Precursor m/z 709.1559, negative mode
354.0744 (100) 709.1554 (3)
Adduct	[2M-H]-
Neutral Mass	355.0814
Formula	C12H16F3N3O4S
Precursor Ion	C24H31F6N6O8S2-
Rdbe	5
Instrument	Bruker timsTOF Pro 2
Collision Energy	20 eV
Ccs	232.2
